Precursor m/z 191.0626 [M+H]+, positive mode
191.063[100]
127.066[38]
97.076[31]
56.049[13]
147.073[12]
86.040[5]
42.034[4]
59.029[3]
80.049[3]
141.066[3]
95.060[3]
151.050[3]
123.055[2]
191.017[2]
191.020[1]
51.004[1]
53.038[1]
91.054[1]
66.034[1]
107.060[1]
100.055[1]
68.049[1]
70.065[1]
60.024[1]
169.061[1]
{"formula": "C7H8F2N2O2", "fragments": "147.073 C6H9F2N2+, 127.066 C6H8FN2+, 97.076 C5H9N2+", "smiles": "Cc1nn(C)c(C(F)F)c1C(=O)O", "instrument": "Orbitrap ID-X", "collision_energy": "merged NCE 20/45/60"}
